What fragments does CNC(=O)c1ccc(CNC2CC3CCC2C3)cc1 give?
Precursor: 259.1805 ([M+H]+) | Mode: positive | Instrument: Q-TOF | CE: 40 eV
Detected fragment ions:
large (>30%): 120.081 [C8H10N+]
medium (5-30%): 95.086 [C7H11+] / 148.076 [C9H10NO+]
small (<5%): 90.046 [C7H6+] / 91.055 [C7H7+] / 107.050 [C7H7O+] / 118.042 [C8H6O+] / 134.060 [C8H8NO+] / 165.103 [C9H13N2O+]
